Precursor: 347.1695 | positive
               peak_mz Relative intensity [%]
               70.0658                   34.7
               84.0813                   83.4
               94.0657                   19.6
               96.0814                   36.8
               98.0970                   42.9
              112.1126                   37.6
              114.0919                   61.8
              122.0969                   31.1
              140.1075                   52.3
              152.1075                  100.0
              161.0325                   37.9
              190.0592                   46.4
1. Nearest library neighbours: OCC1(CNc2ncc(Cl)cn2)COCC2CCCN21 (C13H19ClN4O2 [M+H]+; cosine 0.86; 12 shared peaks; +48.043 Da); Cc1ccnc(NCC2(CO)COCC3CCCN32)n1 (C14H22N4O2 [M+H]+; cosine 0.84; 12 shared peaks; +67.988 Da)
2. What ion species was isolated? [M+H]+
3. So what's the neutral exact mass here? 346.1617
4. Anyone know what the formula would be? C15H21F3N4O2
5. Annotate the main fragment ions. 190.0592 C7H7F3N3+, 152.1075 C9H14NO+, 140.1075 C8H14NO+, 114.0919 C6H12NO+, 84.0813 C5H10N+
6. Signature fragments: 70.0658 = pyrrolinium (proline/pyrrolidine immonium)
7. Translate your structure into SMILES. Cc1cc(C(F)(F)F)nc(NCC2(CO)COCC3CCCN32)n1
8. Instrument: Bruker timsTOF Pro 2
9. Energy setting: 60 eV
10. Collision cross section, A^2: 168.6
